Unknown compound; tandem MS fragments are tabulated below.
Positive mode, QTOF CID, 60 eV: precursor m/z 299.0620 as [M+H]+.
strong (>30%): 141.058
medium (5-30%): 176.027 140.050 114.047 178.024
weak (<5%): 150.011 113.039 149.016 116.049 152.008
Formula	C13H15ClN2O2S
Smiles	CS(=O)(=O)CCNCc1ccc(Cl)c2cccnc12
